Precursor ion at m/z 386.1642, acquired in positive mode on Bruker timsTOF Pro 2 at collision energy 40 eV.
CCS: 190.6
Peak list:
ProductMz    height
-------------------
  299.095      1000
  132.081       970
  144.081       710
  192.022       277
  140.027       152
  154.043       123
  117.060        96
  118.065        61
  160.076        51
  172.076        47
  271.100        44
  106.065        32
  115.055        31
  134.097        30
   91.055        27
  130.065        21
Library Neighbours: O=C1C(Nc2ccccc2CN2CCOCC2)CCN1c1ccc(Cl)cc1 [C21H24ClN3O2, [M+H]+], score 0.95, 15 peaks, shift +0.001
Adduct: [M+H]+
Formula: C21H24ClN3O2
Precursor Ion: C21H25ClN3O2+
Fragments: 299.095 C17H16ClN2O+; 192.022 C10H7ClNO+; 160.076 C10H10NO+; 154.043 C8H9ClN+; 144.081 C10H10N+; 140.027 C7H7ClN+; 132.081 C9H10N+; 118.065 C8H8N+
Smiles: c1cc(Cl)cc(N2CCC(Nc3ccccc3CN3CCOCC3)C2=O)c1
